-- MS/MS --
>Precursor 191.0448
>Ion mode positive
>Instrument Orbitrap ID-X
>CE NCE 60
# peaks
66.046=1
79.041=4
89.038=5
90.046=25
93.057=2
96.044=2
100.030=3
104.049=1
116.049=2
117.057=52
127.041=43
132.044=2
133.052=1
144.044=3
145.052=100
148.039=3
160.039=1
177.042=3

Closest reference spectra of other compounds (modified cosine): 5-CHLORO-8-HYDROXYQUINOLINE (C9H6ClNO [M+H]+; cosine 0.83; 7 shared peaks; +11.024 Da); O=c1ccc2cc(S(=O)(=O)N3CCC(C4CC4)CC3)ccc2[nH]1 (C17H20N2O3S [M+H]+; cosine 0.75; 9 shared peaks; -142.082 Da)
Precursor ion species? [M+H]+
Chemical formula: C9H6N2O3
Observed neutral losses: NO2 (a nitro radical) to 145.052
Assign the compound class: Nitroquinolines and derivatives
Enter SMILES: O=[N+]([O-])c1ccc(O)c2ncccc12
Putative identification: Nitroxoline
